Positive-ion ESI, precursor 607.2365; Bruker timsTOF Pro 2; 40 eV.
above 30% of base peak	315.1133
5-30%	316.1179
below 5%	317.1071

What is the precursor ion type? [2M+Na]+. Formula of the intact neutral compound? C15H20N2O2S. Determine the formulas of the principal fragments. 315.1133 C15H20N2NaO2S+.
